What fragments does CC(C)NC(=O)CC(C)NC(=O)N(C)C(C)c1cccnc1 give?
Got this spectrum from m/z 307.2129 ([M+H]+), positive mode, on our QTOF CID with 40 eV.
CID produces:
78.034 (4, C5H4N+), 80.050 (7, C5H6N+), 86.060 (6, C4H8NO+), 102.092 (4, C5H12NO+), 106.065 (100, C7H8N+), 108.081 (13, C7H10N+), 128.108 (4, C7H14NO+), 129.066 (3, C5H9N2O2+), 137.108 (7, C8H13N2+), 171.113 (4, C8H15N2O2+)
Collision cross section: 175.3
